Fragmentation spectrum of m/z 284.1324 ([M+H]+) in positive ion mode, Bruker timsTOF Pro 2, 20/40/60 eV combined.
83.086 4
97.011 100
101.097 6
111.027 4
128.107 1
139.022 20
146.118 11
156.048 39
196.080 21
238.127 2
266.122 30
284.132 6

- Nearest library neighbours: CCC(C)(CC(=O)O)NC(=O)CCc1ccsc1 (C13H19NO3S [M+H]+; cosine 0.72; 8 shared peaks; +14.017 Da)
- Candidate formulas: C9H16F3N5O2 (-1.7 ppm), C14H21NO3S (+3.2 ppm), C11H20ClF2N3O (-4.1 ppm), C15H14FN5 (+6.4 ppm); 19 CHNOPSFCl formulas within 10 ppm
- From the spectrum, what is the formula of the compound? C14H21NO3S
- Can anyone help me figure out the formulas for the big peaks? 266.122 C14H20NO2S+; 196.080 C10H14NOS+; 156.048 C7H10NOS+; 146.118 C7H16NO2+; 139.022 C7H7OS+; 111.027 C6H7S+; 101.097 C6H13O+; 97.011 C5H5S+
- Groups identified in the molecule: carboxylic acid; amide; thiophene
- Structure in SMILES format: O=C(CCc1cccs1)NC(C)(C)C(C)(C)C(=O)O
